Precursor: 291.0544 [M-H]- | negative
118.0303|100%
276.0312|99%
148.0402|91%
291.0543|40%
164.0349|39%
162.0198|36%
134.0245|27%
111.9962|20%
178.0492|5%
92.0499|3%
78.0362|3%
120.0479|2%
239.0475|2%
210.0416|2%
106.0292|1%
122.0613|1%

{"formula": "C14H13ClN2O3", "precursor_ion": "C14H12ClN2O3-", "groups": "amide; alcohol; methoxy; benzene ring; pyridine; aryl chloride", "smiles": "COc1ccc(NC(=O)c2ccncc2Cl)cc1CO", "instrument": "Bruker timsTOF Pro 2", "collision_energy": "stepped 20/40/60 eV", "ccs": "169.3"}
